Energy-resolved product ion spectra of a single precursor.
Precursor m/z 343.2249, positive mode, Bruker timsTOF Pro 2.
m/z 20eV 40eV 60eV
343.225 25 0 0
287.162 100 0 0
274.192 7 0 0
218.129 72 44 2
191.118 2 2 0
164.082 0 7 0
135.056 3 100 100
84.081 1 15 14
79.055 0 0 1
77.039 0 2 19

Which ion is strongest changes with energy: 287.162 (C14H19N6O+) at the low end, 135.056 (C7H7N2O+) at the high end.
1. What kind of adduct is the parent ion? [M+H]+
2. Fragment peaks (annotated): 287.162 C14H19N6O+; 218.129 C12H16N3O+; 135.056 C7H7N2O+; 84.081 C5H10N+
3. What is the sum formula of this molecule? C18H26N6O
4. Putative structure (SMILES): CC(C)(C)n1nc(C(=O)N2CCCC(n3cncn3)C2)cc1C1CC1
